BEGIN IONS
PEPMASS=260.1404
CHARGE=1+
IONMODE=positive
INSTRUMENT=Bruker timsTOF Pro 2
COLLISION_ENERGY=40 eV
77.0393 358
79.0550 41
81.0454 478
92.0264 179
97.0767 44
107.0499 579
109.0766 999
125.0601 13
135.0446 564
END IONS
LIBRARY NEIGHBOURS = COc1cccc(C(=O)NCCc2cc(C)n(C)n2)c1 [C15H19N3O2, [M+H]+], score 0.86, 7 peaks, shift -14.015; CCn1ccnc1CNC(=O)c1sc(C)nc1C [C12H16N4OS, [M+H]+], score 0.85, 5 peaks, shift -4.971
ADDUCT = [M+H]+
FORMULA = C14H17N3O2
FRAGMENTS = 135.0446 C8H7O2+, 109.0766 C6H9N2+, 107.0499 C7H7O+, 97.0767 C5H9N2+, 81.0454 C4H5N2+, 79.0550 C6H7+, 77.0393 C6H5+
RDBE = 8
GROUPS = amide; methoxy; benzene ring; imidazole
SMILES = CCn1ccnc1CNC(=O)c1cccc(OC)c1
